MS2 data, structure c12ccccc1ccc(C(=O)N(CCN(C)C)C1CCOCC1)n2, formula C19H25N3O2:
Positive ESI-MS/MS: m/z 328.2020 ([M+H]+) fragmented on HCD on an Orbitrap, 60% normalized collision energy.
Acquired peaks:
(41.0386 2) C3H5+
(43.0177 7) C2H3O+
(45.0335 3) C2H5O+
(55.0540 16) C4H7+
(57.0697 8) C4H9+
(67.0540 16) C5H7+
(72.0805 19) C4H10N+
(85.0644 3) C5H9O+
(128.0493 9) C9H6N+
(146.0597 82)
(155.0600 44) C10H7N2+
(174.0548 9)
(199.0862 100) C12H11N2O+
(283.1444 2) C17H19N2O2+
